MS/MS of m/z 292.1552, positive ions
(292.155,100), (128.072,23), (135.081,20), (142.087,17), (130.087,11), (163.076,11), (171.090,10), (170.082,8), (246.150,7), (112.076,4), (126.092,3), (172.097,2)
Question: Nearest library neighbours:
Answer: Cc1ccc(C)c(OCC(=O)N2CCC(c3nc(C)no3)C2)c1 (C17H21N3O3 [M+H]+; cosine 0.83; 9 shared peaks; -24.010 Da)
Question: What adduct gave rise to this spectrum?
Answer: [M+H]+
Question: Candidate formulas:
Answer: C9H18F5N5 (-1.1 ppm), C16H21NO4 (+3.0 ppm), C6H20ClF2N9 (-6.5 ppm), C11H21F4NO3 (+7.4 ppm), C13H25NO4S (-8.6 ppm); 18 CHNOPSFCl formulas within 10 ppm
Question: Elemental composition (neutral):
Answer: C16H21NO4
Question: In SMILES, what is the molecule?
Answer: Cc1ccc(C)c(OCC(=O)N2CCC(C(=O)O)CC2)c1
Question: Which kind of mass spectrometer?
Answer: Bruker timsTOF Pro 2
Question: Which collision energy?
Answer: 20 eV
Question: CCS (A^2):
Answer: 173.8
